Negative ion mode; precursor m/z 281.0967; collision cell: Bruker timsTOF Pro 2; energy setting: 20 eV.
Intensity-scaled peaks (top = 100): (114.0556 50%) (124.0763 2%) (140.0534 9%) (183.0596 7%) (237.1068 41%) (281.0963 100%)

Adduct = [M-H]-
Formula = C13H18N2O3S
Smiles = Cc1nc(CCCC(=O)N2CCC(C(=O)O)C2)cs1
